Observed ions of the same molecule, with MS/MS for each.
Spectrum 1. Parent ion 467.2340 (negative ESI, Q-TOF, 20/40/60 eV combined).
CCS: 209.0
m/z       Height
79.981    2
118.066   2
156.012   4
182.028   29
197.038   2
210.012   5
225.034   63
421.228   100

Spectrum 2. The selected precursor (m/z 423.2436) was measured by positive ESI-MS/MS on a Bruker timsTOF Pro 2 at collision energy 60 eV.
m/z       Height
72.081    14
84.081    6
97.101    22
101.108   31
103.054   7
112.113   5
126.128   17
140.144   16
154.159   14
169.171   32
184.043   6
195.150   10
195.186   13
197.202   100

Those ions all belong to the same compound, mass 422.2358 from 467.2340 as [M+HCOO]-, 422.2363 from 423.2436 as [M+H]+.
1. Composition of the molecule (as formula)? C21H34N4O3S
2. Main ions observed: from the [M+H]+ precursor, 197.202 C12H25N2+; 169.171 C10H21N2+; 126.128 C8H16N+; 101.108 C5H13N2+; 97.101 C7H13+
3. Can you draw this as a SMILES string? C1CN(CC2CCCCC2)CCCN1C(=O)NC(C)c1cccc(S(N)(=O)=O)c1
